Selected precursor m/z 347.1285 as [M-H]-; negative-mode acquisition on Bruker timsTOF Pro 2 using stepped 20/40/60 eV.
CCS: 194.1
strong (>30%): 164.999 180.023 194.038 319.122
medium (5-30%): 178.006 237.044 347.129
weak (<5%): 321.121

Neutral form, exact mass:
348.1353
Parent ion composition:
C17H20ClN4O2-
From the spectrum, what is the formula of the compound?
C17H21ClN4O2
Equivalents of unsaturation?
9
Groups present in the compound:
amide, methoxy, benzene ring, aryl chloride
Structure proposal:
COc1cc(-c2cn(CC(=O)NC3CCCCC3)nn2)ccc1Cl
Proper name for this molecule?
2-[4-(4-chloro-3-methoxyphenyl)-1H-1,2,3-triazol-1-yl]-N-cyclohexylacetamide
